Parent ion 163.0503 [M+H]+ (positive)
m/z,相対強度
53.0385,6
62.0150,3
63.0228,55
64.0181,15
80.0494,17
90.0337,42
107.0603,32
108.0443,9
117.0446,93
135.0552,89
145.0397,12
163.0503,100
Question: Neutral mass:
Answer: 162.0429
Question: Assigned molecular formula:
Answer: C8H6N2O2
Question: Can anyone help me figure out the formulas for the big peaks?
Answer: 145.0397 C8H5N2O+; 135.0552 C7H7N2O+; 117.0446 C7H5N2+
Question: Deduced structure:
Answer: O=C(O)c1cc2cccn2cn1
Question: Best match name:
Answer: Pyrrolo[1,2-c]pyrimidine-3-carboxylic acid
Question: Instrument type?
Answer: Orbitrap ID-X, MSn scans merged into one pseudo-MS2
Question: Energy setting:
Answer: stepped or merged NCE 20/40/45/60
